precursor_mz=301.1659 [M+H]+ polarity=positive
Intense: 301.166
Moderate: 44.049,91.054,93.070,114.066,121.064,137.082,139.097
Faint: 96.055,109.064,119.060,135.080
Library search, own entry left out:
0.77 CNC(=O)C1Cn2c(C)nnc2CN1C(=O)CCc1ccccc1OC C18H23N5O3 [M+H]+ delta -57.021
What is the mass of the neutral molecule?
300.1586
Neutral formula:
C16H20N4O2
Formula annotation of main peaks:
139.097 C6H11N4+; 137.082 C6H9N4+; 135.080 C9H11O+; 121.064 C8H9O+; 109.064 C7H9O+; 93.070 C7H9+; 91.054 C7H7+; 44.049 C2H6N+
Functional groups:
amide, methoxy, benzene ring
Suggested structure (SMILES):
COc1ccccc1CCC(=O)N1CCn2c(C)nnc2C1
Instrument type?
Orbitrap ID-X, MSn scans merged into one pseudo-MS2
CE:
NCE 15/20/40/45/60 merged
